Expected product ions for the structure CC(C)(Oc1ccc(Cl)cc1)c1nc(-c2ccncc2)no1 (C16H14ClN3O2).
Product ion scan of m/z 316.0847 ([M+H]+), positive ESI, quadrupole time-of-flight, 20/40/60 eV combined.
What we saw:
[105.0456,694] [120.0567,27] [121.0407,107] [160.0878,31] [174.0671,89] [188.0827,164] [189.0909,1000] [316.0855,53]
